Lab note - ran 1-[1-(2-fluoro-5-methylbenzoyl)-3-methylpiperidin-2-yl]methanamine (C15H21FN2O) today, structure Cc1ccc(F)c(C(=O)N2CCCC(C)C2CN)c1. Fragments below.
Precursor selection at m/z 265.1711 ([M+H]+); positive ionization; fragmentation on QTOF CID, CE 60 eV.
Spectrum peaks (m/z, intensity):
67.055;0.04 C5H7+ | 83.029;0.42 | 89.039;0.05 C7H5+ | 95.086;0.03 C7H11+ | 98.097;0.02 C6H12N+ | 109.045;1.00 C7H6F+ | 137.040;0.54 C8H6FO+
CCS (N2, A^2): 164.5
